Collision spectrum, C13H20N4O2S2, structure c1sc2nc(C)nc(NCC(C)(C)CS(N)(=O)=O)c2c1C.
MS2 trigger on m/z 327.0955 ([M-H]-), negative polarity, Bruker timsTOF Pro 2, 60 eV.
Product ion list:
+++ (> 30 %): 79.9808 | ++ (5–30 %): 61.9695; 63.9618; 78.9724; 178.0447 | + (≤ 5 %): 246.1037
Ion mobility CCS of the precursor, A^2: 186.4
